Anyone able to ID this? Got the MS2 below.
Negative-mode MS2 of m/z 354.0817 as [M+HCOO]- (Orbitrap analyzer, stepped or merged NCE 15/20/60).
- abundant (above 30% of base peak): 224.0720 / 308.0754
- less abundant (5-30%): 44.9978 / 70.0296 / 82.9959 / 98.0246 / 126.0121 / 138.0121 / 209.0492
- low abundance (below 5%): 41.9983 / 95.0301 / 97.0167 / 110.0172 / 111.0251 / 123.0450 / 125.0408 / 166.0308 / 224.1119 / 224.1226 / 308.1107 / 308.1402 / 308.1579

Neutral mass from [M+HCOO]-: 354.0817 - 44.9982 = 309.0835 Da.
formula_candidates=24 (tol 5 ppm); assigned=C15H16FNO3S; error=0.0 ppm; rdbe=8
Assigned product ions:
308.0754 C15H15FNO3S-, loss of formic acid from the adduct (CH2O2)
138.0121 C7H3FO2-, loss of C9H14NO3S
111.0251 C6H4FO-, loss of C10H13NO4S
98.0246 C4H4NO2-, loss of C12H13FO3S
82.9959 C4H3S-, loss of C12H14FNO5
70.0296 C3H4NO-, loss of C13H13FO4S
Which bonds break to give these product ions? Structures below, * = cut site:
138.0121 *Oc1ccc(C(*)=O)cc1F
111.0251 *Oc1ccc(*)cc1F
98.0246 *C(=O)NCC(*)(C)O
82.9959 *c1cccs1
The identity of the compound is COc1ccc(C(=O)NCC(C)(O)c2cccs2)cc1F, formula C15H16FNO3S.
